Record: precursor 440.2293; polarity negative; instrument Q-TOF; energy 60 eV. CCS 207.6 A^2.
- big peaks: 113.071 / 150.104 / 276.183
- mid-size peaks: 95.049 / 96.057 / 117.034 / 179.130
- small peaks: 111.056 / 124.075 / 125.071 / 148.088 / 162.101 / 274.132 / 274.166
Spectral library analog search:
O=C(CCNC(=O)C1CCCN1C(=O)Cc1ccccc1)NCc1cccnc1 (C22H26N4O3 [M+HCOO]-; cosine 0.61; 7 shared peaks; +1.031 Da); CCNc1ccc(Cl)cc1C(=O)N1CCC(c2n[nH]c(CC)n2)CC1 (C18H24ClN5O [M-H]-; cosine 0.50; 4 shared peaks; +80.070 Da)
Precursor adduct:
[M+HCOO]-
Elemental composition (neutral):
C22H29N5O2
What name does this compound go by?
1-(2-phenylacetyl)-N-(2-{5H,6H,7H,8H,9H-[1,2,4]triazolo[4,3-a]azepin-3-yl}ethyl)pyrrolidine-2-carboxamide
What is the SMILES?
O=C(NCCc1nnc2n1CCCCC2)C1CCCN1C(=O)Cc1ccccc1
